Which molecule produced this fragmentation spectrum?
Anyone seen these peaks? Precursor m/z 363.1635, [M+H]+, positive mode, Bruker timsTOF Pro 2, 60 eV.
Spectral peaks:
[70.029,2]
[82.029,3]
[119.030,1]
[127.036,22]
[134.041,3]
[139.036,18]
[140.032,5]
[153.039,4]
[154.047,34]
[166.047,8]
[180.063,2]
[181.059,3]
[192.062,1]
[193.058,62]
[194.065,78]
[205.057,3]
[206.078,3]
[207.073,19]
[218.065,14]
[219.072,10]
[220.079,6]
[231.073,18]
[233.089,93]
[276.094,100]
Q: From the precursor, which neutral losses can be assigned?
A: C4H9NO (morpholine) to 276.094
Q: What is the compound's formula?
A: C18H20F2N4O2
Q: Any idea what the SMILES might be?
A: O=C(NC1CCc2nc(-c3ccc(F)cc3F)cn2C1)N1CCOCC1
